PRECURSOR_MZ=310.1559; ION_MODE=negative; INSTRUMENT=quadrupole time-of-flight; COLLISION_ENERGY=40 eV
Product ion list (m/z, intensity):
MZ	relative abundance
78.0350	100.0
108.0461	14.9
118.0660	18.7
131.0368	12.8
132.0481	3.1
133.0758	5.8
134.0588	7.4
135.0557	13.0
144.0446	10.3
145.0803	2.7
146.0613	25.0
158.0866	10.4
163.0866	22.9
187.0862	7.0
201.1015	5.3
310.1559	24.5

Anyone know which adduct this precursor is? [M-H]-
What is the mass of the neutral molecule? 311.1634
Assign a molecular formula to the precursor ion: C18H20N3O2-
Top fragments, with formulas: 163.0866 C9H11N2O-, 146.0613 C9H8NO-, 118.0660 C8H8N-, 108.0461 C6H6NO-, 78.0350 C5H4N-
What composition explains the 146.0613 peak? C9H8NO-
The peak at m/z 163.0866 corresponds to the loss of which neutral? C9H9NO
Empirical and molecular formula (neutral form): C18H21N3O2
Sum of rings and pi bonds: 10
Groups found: amide, pyridine
Any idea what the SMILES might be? C(C(=O)NC1CCOC1c1cccnc1)C(C)c1cccnc1
